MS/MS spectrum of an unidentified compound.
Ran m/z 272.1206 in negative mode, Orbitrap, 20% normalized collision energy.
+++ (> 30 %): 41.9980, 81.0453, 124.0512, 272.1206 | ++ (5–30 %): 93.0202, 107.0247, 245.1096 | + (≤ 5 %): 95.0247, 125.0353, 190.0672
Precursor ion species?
[M-H]-
Neutral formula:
C15H16FN3O
Write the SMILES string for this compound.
CC1(c2ccc(F)cc2)CC1NC(=O)Cc1ccn[nH]1
